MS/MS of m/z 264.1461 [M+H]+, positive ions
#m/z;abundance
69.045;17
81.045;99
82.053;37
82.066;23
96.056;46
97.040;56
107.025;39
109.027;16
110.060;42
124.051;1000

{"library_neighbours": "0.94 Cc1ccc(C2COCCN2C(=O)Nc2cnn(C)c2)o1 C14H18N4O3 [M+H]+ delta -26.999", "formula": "C12H17N5O2", "precursor_ion": "C12H18N5O2+", "smiles": "Cc1noc(C)c1CN(C)C(=O)Nc1cnn(C)c1", "instrument": "Bruker timsTOF Pro 2", "collision_energy": "40 eV", "ccs": "164.6"}
